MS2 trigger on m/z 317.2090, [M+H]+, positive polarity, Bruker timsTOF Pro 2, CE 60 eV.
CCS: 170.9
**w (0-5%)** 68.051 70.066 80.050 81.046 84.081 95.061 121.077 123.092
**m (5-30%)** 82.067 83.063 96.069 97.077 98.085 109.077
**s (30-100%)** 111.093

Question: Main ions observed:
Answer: 111.093 C6H11N2+; 109.077 C6H9N2+; 98.085 C5H10N2+; 97.077 C5H9N2+; 96.069 C5H8N2+; 82.067 C5H8N+; 80.050 C5H6N+; 70.066 C4H8N+
Question: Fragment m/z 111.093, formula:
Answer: C6H11N2+
Question: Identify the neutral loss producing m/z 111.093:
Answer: C10H14N4O
Question: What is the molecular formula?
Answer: C16H24N6O
Question: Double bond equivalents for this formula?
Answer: 8
Question: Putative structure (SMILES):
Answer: CN1CCN(CCc2ccnn2C)CC1c1nc(C2CC2)no1
Question: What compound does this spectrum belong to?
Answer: 2-(3-cyclopropyl-1,2,4-oxadiazol-5-yl)-1-methyl-4-[2-(1-methyl-1H-pyrazol-5-yl)ethyl]piperazine
